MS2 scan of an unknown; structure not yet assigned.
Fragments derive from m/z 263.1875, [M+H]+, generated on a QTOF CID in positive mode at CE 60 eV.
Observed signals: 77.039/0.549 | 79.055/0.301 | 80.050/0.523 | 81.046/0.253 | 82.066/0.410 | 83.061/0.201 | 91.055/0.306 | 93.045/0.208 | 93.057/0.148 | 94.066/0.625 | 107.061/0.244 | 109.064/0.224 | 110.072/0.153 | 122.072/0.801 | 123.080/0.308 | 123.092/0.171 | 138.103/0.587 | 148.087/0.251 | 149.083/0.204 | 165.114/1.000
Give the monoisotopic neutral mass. 262.1794. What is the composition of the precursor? C14H23N4O+. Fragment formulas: 165.114 C8H13N4+; 138.103 C7H12N3+; 122.072 C6H8N3+; 94.066 C6H8N+; 91.055 C7H7+; 82.066 C5H8N+; 80.050 C5H6N+; 77.039 C6H5+. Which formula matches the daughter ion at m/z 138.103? C7H12N3+. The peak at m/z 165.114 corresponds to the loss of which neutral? C6H10O. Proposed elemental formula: C14H22N4O. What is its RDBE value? 6. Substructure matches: piperidine. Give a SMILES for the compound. C1CN(c2nnc(CC)c(CC)n2)CCC12CCO2.
